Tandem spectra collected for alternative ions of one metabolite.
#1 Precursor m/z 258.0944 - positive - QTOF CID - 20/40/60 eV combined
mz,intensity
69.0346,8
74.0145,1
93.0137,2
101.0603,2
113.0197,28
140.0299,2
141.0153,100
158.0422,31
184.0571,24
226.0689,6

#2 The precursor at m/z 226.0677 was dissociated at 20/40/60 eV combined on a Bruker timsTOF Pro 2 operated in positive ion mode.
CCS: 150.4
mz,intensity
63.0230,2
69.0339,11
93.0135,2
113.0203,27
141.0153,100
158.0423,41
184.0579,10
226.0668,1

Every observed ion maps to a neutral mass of 257.0871 from 258.0944 as [M+H]+, 257.0866 from 226.0677 as [M+H-CH3OH]+.
1. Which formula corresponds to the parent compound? C12H13F2NO3
2. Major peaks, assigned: from the [M+H-CH3OH]+ precursor, 184.0579 C9H8F2NO+; 158.0423 C7H6F2NO+; 141.0153 C7H3F2O+; 113.0203 C6H3F2+; 69.0339 C4H5O+
3. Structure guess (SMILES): COC(=O)CC(C)NC(=O)c1c(F)cccc1F
